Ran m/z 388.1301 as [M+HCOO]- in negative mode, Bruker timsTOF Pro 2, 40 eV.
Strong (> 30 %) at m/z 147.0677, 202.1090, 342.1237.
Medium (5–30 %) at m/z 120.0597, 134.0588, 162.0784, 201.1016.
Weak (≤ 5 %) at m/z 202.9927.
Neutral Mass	343.1312
Candidate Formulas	C16H18ClN7 (+2.0 ppm), C11H24ClFN5O2P (-6.2 ppm), C12H24F2N3O2PS (+7.0 ppm); 58 CHNOPSFCl formulas within 10 ppm
Formula	C16H18ClN7
Groups	pyridine; pyrrolidine; aryl chloride
Smiles	CCc1nnc2ccc(NC3CCN(c4ncccc4Cl)C3)nn12
Name	1-(3-chloropyridin-2-yl)-N-{3-ethyl-[1,2,4]triazolo[4,3-b]pyridazin-6-yl}pyrrolidin-3-amine
